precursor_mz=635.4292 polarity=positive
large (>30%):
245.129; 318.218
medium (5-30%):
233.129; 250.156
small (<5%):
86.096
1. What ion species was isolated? [2M+H]+
2. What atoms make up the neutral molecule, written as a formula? C18H27N3O2
3. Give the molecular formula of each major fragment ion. 318.218 C18H28N3O2+, 245.129 C14H17N2O2+, 233.129 C13H17N2O2+
4. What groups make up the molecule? amide, urea, benzene ring
5. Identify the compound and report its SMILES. Cc1ccc(NC(=O)NC2CCCC2)cc1C(=O)N(C)C(C)C
6. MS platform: Bruker timsTOF Pro 2
7. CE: 40 eV
8. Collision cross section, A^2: 253.7
